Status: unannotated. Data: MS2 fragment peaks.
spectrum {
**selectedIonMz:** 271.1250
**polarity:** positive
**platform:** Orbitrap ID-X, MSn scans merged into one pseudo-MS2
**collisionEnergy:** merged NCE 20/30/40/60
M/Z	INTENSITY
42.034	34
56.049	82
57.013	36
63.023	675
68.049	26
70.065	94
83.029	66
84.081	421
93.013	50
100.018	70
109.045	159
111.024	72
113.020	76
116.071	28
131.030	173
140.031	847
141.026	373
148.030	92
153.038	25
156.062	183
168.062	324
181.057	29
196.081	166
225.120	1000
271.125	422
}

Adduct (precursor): [M+H]+. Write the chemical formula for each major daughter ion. 225.120 C12H15F2N2+, 168.062 C9H8F2N+, 156.062 C8H8F2N+, 140.031 C7H4F2N+, 84.081 C5H10N+. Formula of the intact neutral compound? C13H16F2N2O2. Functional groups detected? carboxylic acid, tertiary amine, aniline nitrogen, benzene ring, piperazine, aryl fluoride. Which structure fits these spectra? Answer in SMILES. CC(C(=O)O)N1CCN(c2cc(F)ccc2F)CC1.
